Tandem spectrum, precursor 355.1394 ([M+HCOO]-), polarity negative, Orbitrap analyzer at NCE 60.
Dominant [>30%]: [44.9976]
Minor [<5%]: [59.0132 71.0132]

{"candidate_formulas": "C16H22O6 (-1.4 ppm), C13H14N10 (+2.9 ppm), C9H22N6O4S (-3.6 ppm); 15 CHNOPSFCl formulas within 5 ppm", "formula": "C16H22O6", "fragments": "44.9976 CHO2-", "groups": "alcohol, glycoside, alkyne", "name": "(2R,3R,4S,5S,6R)-2-[(E)-dec-8-en-4,6-diynoxy]-6-(hydroxymethyl)oxane-3,4,5-triol", "smiles": "CC=CC#CC#CCCCOC1OC(CO)C(O)C(O)C1O", "reported_from": "Carthamus tinctorius, Aster koraiensis, Aster auriculatus"}
